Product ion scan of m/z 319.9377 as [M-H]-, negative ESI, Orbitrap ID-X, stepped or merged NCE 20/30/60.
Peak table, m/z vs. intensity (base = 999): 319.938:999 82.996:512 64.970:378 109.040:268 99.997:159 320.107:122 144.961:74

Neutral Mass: 320.9452
Formula: C11H9Cl2NO2S2
Groups: sulfonamide, benzene ring, thiophene, aryl chloride
Smiles: O=S(=O)(NCc1cccs1)c1cc(Cl)ccc1Cl
